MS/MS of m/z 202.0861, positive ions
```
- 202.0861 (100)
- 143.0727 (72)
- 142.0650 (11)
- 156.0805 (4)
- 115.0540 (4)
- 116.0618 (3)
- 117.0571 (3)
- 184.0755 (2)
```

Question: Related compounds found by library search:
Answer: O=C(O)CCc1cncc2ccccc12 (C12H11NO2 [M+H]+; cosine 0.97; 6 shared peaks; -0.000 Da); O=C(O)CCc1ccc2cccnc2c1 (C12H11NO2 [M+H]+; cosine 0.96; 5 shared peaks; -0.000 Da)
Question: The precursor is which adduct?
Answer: [M+H]+
Question: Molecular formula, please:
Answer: C12H11NO2
Question: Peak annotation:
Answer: 156.0805 C11H10N+, 143.0727 C10H9N+, 142.0650 C10H8N+
Question: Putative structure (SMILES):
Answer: c12ccccc1cc(CCC(=O)O)cn2
Question: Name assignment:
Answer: 3-(QUINOLIN-3-YL)PROPANOIC ACID
Question: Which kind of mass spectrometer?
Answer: Orbitrap ID-X
Question: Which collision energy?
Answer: NCE 20/45/60 merged
